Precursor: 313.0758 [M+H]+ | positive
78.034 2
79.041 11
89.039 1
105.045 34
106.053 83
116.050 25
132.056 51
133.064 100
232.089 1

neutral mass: 312.0681
candidate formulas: C15H12N4O2S (+1.4 ppm), C9H14F2N4O4S (-6.0 ppm), C11H14F2O8 (+9.1 ppm); 74 CHNOPSFCl formulas within 10 ppm
formula: C15H12N4O2S
precursor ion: C15H13N4O2S+
fragments: 132.056 C7H6N3+, 116.050 C8H6N+
smiles: N#Cc1ccccc1CS(=O)(=O)Nc1ccc2[nH]ncc2c1
instrument: Bruker timsTOF Pro 2
collision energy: 40 eV
ccs: 173.7
